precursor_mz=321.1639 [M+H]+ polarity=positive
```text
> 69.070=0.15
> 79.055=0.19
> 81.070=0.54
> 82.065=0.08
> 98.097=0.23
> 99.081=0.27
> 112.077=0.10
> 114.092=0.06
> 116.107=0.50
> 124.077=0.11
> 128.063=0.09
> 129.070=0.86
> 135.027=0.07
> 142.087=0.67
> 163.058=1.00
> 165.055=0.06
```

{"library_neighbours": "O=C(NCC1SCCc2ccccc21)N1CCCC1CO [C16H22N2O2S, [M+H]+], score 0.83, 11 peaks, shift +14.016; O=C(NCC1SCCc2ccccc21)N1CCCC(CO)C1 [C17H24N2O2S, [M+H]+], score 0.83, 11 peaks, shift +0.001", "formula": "C17H24N2O2S", "precursor_ion": "C17H25N2O2S+", "fragments": "163.058 C10H11S+; 142.087 C7H12NO2+; 129.070 C10H9+; 116.107 C6H14NO+; 99.081 C6H11O+; 98.097 C6H12N+; 81.070 C6H9+; 79.055 C6H7+", "smiles": "c12ccccc1C(CNC(=O)N1CCC(CO)CC1)SCC2", "instrument": "Bruker timsTOF Pro 2", "collision_energy": "40 eV", "ccs": "175.7"}
